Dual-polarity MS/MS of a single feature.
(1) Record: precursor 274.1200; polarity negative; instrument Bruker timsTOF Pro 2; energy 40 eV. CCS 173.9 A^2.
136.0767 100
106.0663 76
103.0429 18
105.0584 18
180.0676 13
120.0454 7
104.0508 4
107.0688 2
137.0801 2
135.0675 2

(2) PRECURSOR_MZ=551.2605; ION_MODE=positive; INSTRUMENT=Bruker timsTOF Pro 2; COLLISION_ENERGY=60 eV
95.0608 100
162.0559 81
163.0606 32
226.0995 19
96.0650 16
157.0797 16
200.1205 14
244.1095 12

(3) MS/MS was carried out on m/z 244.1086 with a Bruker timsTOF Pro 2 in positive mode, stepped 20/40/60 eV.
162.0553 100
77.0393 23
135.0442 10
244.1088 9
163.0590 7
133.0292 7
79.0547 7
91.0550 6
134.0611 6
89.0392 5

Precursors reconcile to 275.1273 from 274.1200 as [M-H]-, 275.1266 from 551.2605 as [2M+H]+, 275.1275 from 244.1086 as [M+H-CH3OH]+.
FORMULA: C14H17N3O3
FRAGMENTS: from the [M+H-CH3OH]+ precursor, 162.0553 C9H8NO2+; 135.0442 C8H7O2+; 133.0292 C8H5O2+; 79.0547 C6H7+; 77.0393 C6H5+
SMILES: COCc1cc(NCc2c[nH]nc2C)cc(C(=O)O)c1
NAME: 3-(methoxymethyl)-5-{[(3-methyl-1H-pyrazol-4-yl)methyl]amino}benzoic acid
